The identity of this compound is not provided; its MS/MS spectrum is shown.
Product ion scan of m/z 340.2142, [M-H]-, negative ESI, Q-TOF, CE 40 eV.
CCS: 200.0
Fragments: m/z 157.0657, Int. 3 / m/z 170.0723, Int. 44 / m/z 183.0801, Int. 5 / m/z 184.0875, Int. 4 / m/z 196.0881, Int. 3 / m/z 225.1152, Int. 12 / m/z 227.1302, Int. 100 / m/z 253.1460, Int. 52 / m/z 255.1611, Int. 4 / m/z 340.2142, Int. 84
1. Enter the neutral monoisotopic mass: 341.2216
2. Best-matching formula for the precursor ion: C19H26N5O-
3. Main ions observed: 253.1460 C15H17N4-, 227.1302 C13H15N4-, 170.0723 C10H8N3-
4. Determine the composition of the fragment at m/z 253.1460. C15H17N4-
5. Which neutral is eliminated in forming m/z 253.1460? C4H9NO
6. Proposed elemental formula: C19H27N5O
7. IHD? 9
8. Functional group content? amide; tertiary amine; benzene ring; piperidine
9. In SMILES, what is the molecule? c1cccc(-c2n[nH]c(C3CCN(C(C)C(=O)NC(C)C)CC3)n2)c1
